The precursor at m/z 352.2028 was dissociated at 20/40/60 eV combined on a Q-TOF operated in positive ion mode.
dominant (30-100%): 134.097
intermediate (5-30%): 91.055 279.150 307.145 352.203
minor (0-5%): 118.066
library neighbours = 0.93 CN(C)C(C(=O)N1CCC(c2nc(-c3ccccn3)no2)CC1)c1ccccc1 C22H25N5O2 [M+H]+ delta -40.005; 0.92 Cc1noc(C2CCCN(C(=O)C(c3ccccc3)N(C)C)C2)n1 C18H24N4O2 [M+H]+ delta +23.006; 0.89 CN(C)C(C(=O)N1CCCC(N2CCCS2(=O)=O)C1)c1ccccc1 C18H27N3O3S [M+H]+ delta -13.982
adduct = [M+H]+
formula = C21H25N3O2
neutral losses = C2H7N (dimethylamine or ethylamine) to 307.145
rdbe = 11
smiles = C1(NC(=O)C(c2ccccc2)N(C)C)CCN(Cc2ccccc2)C1=O
